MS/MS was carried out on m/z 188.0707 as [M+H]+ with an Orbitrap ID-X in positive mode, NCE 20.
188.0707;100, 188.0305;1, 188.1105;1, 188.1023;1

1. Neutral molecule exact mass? 187.0633
2. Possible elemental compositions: C11H9NO2 (+0.5 ppm), C6H12F3NS (-4.4 ppm)
3. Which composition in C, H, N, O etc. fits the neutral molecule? C11H9NO2
